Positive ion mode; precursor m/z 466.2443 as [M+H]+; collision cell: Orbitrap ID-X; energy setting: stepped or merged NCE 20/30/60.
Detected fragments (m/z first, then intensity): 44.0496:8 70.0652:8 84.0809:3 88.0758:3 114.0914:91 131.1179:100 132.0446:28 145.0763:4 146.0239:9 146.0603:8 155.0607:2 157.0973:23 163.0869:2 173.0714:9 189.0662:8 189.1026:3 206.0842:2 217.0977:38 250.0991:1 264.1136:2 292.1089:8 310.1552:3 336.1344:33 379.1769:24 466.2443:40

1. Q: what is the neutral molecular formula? C25H31N5O4
2. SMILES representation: O=C(NCCN1CCOCC1)Nc1ccc(C(=O)C=Cc2cccc(N3CCOCC3)n2)cc1
